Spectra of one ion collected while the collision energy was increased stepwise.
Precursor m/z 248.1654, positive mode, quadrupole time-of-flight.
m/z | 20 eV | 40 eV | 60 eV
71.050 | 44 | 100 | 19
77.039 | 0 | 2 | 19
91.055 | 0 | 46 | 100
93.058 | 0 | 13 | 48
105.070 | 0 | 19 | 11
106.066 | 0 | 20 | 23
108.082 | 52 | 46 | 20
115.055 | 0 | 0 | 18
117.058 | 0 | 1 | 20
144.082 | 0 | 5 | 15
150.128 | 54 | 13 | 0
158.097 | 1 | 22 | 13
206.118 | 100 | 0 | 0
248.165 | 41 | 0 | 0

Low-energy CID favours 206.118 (C12H16NO2+), whereas high-energy CID favours 91.055 (C7H7+).
adduct	[M+H]+
fragments	206.118 C12H16NO2+; 158.097 C11H12N+; 150.128 C10H16N+; 144.082 C10H10N+; 117.058 C8H7N+; 115.055 C9H7+; 108.082 C7H10N+; 106.066 C7H8N+
formula	C15H21NO2
smiles	Cc1cccc(C(C)C)c1NC(=O)C1CCCO1
name	N-[2-methyl-6-(propan-2-yl)phenyl]oxolane-2-carboxamide
